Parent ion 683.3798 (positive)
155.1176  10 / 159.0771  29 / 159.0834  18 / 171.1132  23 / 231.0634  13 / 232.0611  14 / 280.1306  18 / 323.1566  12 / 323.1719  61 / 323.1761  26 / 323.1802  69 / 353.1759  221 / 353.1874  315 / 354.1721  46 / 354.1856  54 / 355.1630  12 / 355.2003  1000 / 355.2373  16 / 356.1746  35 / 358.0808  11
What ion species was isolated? [2M+Na]+. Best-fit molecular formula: C19H26N2O3. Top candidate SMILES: CNC(=O)CC1(O)CCCN(C(=O)c2ccc(C)c3c2CCC3)C1. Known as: 2-[3-hydroxy-1-(7-methyl-2,3-dihydro-1H-indene-4-carbonyl)piperidin-3-yl]-N-methylacetamide. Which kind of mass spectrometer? Bruker timsTOF Pro 2. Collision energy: 60 eV. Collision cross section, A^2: 260.5.
